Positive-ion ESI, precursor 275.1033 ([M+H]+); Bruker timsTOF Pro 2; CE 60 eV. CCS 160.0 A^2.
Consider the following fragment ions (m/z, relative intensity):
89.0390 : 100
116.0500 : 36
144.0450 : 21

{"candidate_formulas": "C6H16ClFN6O3 (+1.4 ppm), C14H14N2O4 (+2.4 ppm), C10H21F2O2PS (-2.8 ppm), C17H13F3 (-3.3 ppm), C14H14F4O (-7.5 ppm); 34 CHNOPSFCl formulas within 10 ppm", "formula": "C14H14N2O4", "fragments": "144.0450 C9H6NO+; 116.0500 C8H6N+", "name": "4-(1H-indole-2-carbonyl)morpholine-2-carboxylic acid", "smiles": "O=C(O)C1CN(C(=O)c2cc3ccccc3[nH]2)CCO1"}
